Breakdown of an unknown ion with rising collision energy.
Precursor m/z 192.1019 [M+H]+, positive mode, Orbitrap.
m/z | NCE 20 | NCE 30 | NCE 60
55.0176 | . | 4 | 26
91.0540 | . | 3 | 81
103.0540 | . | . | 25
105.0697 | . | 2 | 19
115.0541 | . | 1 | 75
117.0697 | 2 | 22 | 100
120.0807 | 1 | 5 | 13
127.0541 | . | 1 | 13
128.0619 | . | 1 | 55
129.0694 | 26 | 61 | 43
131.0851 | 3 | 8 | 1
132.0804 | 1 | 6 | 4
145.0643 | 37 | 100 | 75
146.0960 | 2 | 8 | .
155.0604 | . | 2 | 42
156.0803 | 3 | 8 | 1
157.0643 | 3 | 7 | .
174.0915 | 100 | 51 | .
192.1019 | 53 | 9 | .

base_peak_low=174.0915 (C11H12NO+); base_peak_high=117.0697 (C9H9+)
Fragments: 174.0915 C11H12NO+, 145.0643 C10H9O+, 129.0694 C10H9+, 128.0619 C10H8+, 127.0541 C10H7+, 120.0807 C8H10N+, 117.0697 C9H9+, 115.0541 C9H7+
Formula: C11H13NO2
Smiles: O=C(O)C1CNCC1c1ccccc1
